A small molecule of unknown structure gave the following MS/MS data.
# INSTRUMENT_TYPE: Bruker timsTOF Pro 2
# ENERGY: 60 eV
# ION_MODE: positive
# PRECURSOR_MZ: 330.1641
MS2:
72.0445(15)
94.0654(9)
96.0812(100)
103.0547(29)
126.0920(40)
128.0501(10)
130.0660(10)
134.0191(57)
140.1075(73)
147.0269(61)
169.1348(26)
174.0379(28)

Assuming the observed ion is [M+H]+, M is 330.1641 - 1.0073 = 329.1568 Da.
Formula: C18H23N3OS, +1.9 ppm, RDBE 9 (one of 40 candidates at 10 ppm).
Diagnostic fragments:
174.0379 C10H8NS+, loss of C8H16N2O
169.1348 C9H17N2O+, loss of C9H7NS
140.1075 C8H14NO+, loss of C10H10N2S
126.0920 C7H12NO+, loss of C11H12N2S
96.0812 C6H10N+, loss of C12H14N2OS
94.0654 C6H8N+, loss of C12H16N2OS
72.0445 C3H6NO+, loss of C15H18N2S
Substructure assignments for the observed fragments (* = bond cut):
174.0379 *Cc1ncc(-c2ccccc2)s1
169.1348 *CN1CCC(C(=O)N(C)C)CC1
140.1075 *CCC(CC*)C(=O)N(C)C
96.0812 *CN1CCC(*)CC1
Name: N,N-dimethyl-1-[(5-phenyl-1,3-thiazol-2-yl)methyl]piperidine-4-carboxamide; Formula: C18H23N3OS; SMILES: CN(C)C(=O)C1CCN(Cc2ncc(-c3ccccc3)s2)CC1
